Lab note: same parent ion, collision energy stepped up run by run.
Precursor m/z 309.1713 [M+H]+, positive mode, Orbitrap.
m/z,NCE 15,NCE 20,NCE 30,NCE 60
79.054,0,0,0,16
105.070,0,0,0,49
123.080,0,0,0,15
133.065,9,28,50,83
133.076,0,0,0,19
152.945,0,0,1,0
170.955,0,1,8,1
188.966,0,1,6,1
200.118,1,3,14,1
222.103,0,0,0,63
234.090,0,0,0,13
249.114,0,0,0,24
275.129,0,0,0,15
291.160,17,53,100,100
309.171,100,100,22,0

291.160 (C18H19N4+) becomes the base peak at high energy, while 309.171 (C18H21N4O+) holds that role at low energy.
{"formula": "C18H20N4O", "name": "3,4-DIMETHYL-N-[2-(PROPAN-2-YL)-[1,2,4]TRIAZOLO[1,5-A]PYRIDIN-8-YL]BENZAMIDE", "smiles": "Cc1ccc(C(=O)Nc2cccn3nc(C(C)C)nc23)cc1C"}
